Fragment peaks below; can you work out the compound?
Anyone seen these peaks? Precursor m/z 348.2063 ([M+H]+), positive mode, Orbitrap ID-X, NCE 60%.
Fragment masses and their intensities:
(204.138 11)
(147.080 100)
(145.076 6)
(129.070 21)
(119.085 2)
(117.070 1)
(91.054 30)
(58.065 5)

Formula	C22H25N3O
Smiles	C(=O)(CCCc1ccccc1)NCCCn1ccnc1-c1ccccc1
